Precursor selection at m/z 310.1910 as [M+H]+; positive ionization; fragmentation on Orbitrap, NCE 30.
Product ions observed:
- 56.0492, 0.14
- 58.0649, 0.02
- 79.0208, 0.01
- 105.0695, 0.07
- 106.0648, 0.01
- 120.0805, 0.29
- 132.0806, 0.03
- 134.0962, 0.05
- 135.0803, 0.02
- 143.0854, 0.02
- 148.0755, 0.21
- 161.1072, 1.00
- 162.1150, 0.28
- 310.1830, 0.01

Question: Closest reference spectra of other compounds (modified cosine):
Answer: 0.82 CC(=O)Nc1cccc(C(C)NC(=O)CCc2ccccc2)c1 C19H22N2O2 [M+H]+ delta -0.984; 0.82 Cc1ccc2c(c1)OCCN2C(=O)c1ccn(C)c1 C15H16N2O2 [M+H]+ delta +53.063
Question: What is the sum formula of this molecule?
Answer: C19H23N3O
Question: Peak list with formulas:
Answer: 162.1150 C10H14N2+; 161.1072 C10H13N2+; 120.0805 C8H10N+
Question: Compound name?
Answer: N-(1-(4-METHOXYPHENYL)ETHYLIDENE)-4-PHENYL-1-PIPERAZINAMINE
Question: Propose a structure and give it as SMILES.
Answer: c1(C(C)=NN2CCN(c3ccccc3)CC2)ccc(OC)cc1
